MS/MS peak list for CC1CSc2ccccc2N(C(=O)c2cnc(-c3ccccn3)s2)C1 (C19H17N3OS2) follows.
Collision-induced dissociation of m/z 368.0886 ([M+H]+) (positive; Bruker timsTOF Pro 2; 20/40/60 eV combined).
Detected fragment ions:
strong (>30%): 161.0173 [C8H5N2S+] 189.0125 [C9H5N2OS+] 368.0894 [C19H18N3OS2+]
medium (5-30%): 105.0452 136.0217 [C7H6NS+] 163.0250
weak (<5%): 78.0340 [C5H4N+] 122.0062 [C6H4NS+] 150.0154 152.0167 [C7H6NOS+] 164.0203
CCS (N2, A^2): 184.2
